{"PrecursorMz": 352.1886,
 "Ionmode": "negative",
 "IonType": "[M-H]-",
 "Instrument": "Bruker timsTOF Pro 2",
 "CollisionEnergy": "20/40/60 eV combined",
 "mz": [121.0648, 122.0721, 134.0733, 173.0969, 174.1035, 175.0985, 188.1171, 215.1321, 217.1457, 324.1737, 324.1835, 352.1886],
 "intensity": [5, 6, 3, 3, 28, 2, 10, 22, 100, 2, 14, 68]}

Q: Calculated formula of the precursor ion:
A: C18H22N7O-
Q: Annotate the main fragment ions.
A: 217.1457 C12H17N4-; 215.1321 C12H15N4-; 174.1035 C10H12N3-
Q: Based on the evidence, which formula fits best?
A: C18H23N7O
Q: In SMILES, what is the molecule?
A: C1CC1n1cc(C(=O)N2CC(c3nc(C4CC4)n[nH]3)C(C3CC3)C2)nn1
